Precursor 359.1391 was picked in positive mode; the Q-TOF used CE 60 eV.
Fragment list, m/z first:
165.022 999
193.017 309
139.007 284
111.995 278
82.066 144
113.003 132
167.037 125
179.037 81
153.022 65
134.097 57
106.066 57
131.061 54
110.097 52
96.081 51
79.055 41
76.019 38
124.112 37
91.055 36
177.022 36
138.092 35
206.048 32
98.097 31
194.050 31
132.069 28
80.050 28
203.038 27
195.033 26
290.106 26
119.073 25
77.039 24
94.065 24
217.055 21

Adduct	[M+H]+
Formula	C17H19ClN6O
Smiles	n12cc(Cl)ccc1nc(CN1CCC(Cn3ccnn3)CC1)cc2=O
